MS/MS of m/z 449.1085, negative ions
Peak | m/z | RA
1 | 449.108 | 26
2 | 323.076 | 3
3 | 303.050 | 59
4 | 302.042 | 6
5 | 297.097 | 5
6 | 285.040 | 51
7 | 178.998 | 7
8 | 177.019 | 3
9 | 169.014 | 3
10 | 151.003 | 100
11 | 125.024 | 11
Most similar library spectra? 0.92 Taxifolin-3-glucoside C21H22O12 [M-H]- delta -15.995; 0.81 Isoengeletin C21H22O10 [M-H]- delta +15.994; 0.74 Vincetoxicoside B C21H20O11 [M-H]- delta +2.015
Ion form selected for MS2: [M-H]-
Monoisotopic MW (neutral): 450.1162
Possible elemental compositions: C15H15FN10O6 (-0.5 ppm), C21H22O11 (-1.0 ppm), C15H18ClF3N8O3 (+3.4 ppm), C12H22ClF3N8O3S (-4.1 ppm), C14H27O14P (+4.3 ppm); 165 CHNOPSFCl formulas within 5 ppm
Formula: C21H22O11
Which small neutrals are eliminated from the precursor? C6H10O4 (an anhydro-deoxyhexose) to 303.050
Class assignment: Flavonoids / Flavonoid glycosides
Structure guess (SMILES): CC1OC(OC2C(=O)c3c(O)cc(O)cc3OC2c2ccc(O)c(O)c2)C(O)C(O)C1O
Instrument: Orbitrap ID-X
Energy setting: NCE 20
